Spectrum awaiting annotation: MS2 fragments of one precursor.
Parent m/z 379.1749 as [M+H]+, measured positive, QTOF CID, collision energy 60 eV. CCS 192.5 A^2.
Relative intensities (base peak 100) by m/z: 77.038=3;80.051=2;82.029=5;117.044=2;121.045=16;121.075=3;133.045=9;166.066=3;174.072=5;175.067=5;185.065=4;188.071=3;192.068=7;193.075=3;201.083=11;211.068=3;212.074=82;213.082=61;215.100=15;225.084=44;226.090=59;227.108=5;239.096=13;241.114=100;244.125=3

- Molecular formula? C19H21F3N4O
- Structure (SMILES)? FC(F)(CN)CC(=O)N1CCC(c2nccc(-c3ccc(F)cc3)n2)CC1
- Name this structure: 4-amino-3,3-difluoro-1-{4-[4-(4-fluorophenyl)pyrimidin-2-yl]piperidin-1-yl}butan-1-one
